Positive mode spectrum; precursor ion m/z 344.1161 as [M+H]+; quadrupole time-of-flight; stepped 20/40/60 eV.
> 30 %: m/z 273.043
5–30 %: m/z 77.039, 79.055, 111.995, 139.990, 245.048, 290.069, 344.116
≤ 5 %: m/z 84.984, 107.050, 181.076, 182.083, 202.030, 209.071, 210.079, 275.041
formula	C18H18ClN3O2
groups	amide; benzene ring; pyridine; aryl chloride
smiles	C1(CNC(=O)c2ccc(C)c(NC(=O)c3ccncc3Cl)c2)CC1
